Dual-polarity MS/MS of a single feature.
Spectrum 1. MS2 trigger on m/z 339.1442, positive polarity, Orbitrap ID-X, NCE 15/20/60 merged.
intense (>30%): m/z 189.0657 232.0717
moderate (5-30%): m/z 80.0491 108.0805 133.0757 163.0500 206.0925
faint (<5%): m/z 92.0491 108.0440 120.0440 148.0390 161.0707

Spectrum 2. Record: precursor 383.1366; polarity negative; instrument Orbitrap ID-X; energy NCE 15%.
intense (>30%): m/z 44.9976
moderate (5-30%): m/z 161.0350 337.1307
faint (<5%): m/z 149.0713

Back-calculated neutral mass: 338.1369 from 339.1442 as [M+H]+, 338.1384 from 383.1366 as [M+HCOO]-.
Formula	C18H18N4O3
Fragments	from the [M+H]+ precursor, 232.0717 C11H10N3O3+; 206.0925 C10H12N3O2+; 189.0657 C10H9N2O2+; 133.0757 C8H9N2+; 108.0805 C7H10N+
Smiles	Cc1cccc(NC(=O)NCCn2nc(-c3ccco3)ccc2=O)c1
